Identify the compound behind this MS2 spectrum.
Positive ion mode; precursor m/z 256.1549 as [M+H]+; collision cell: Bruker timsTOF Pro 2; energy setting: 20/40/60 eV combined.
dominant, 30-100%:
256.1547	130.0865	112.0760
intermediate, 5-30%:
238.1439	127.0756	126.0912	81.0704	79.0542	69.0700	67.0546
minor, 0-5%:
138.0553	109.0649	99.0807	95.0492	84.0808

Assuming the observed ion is [M+H]+, M is 256.1549 - 1.0073 = 255.1476 Da.
The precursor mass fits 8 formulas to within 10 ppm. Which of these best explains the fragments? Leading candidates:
C13H21NO4 +2.2 ppm, 100%
C14H17N5 -3.0 ppm, 20%
C7H22N5O3P +6.3 ppm, 25%
C11H18FN5O -7.5 ppm, 66%
C14H22FNS +7.5 ppm, 20%
Given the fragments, C13H21NO4 is the most plausible formula (+2.2 ppm; RDBE 4).
So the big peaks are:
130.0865 C6H12NO2+, loss of C7H10O2
127.0756 C7H11O2+, loss of C6H11NO2
112.0760 C6H10NO+, loss of C7H12O3
81.0704 C6H9+, loss of C7H13NO4
67.0546 C5H7+, loss of C8H15NO4
The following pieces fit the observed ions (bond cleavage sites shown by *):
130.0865 *NC1CCC(C(=O)O)C1
127.0756 *C(=O)C1CCOC(C)C1
67.0546 *C1CCC(*)C1
Spectrum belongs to (1S,3R)-3-(2-methyloxane-4-amido)cyclopentane-1-carboxylic acid (C13H21NO4); structure given as CC1CC(C(=O)NC2CCC(C(=O)O)C2)CCO1.
